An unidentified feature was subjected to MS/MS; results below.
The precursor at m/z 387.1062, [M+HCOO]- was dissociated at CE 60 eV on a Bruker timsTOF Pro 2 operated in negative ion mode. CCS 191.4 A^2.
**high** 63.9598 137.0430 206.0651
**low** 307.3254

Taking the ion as [M+HCOO]-, the neutral mass is 387.1062 - 44.9982 = 342.1080 Da.
formula_candidates=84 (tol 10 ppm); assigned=C15H22N2O3S2; error=+2.4 ppm; rdbe=6
Fragment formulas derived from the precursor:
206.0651 C11H12NOS-, loss of C5H11NO4S
137.0430 C8H9S-, loss of C8H14N2O5S
Product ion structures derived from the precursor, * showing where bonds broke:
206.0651 *CCNC(=O)C1CC1c1ccc(C)s1
137.0430 *C1CC1c1ccc(C)s1
So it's Cc1ccc(C2CC2C(=O)NCCN2CCS(=O)(=O)CC2)s1, which fits C15H22N2O3S2.
